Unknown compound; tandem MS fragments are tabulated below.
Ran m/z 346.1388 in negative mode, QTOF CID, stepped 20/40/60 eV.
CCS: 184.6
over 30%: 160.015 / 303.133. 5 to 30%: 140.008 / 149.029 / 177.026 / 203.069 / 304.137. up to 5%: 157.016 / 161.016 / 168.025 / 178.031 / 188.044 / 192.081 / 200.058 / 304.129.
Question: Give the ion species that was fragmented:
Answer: [M-H]-
Question: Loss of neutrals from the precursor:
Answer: CHNO (isocyanic acid) to 303.133
Question: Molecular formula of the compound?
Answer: C15H20F3N3O3
Question: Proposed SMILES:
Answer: CC(C)Oc1ccc(CNC(=O)C(C)NC(N)=O)c(C(F)(F)F)c1
Question: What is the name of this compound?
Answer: 2-(carbamoylamino)-N-{[4-(propan-2-yloxy)-2-(trifluoromethyl)phenyl]methyl}propanamide
